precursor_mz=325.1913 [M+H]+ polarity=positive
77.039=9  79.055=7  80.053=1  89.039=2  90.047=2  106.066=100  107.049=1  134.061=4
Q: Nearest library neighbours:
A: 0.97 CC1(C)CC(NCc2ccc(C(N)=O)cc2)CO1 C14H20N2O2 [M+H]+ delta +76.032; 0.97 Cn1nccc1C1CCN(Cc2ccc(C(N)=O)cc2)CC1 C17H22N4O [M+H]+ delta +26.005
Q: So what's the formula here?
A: C20H24N2O2
Q: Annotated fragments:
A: 106.066 C7H8N+, 79.055 C6H7+, 77.039 C6H5+
Q: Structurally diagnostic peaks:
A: 77.039 = phenyl
Q: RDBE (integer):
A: 10
Q: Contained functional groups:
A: amide; methoxy; tertiary amine; benzene ring; piperidine
Q: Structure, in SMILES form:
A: c1cc(C(N)=O)ccc1CN1CCC(c2ccc(OC)cc2)CC1
Q: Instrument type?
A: Bruker timsTOF Pro 2
Q: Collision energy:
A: 60 eV
Q: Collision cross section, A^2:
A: 189.9
